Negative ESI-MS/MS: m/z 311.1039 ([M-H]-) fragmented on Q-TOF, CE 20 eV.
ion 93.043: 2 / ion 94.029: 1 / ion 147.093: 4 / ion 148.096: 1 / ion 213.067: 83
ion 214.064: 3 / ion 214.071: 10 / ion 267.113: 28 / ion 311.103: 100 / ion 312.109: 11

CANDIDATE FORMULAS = C17H16N2O4 (+0.5 ppm), C9H17F5N2O4 (+1.1 ppm), C11H21ClN2O6 (+7.6 ppm), C17H16F4O (-8.2 ppm); 55 CHNOPSFCl formulas within 10 ppm
FORMULA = C17H16N2O4
FRAGMENTS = 267.113 C16H15N2O2-; 213.067 C12H9N2O2-
SMILES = O=C(O)C1CCN(C(=O)c2ccccc2Oc2cccnc2)C1
